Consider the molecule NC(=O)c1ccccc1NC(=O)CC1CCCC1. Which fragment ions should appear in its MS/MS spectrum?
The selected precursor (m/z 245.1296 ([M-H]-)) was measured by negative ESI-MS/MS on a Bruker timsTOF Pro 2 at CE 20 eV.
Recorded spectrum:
245.130|42 (C14H17N2O2-) / 227.119|33 (C14H15N2O-) / 135.057|100 (C7H7N2O-) / 117.046|37 (C7H5N2-)
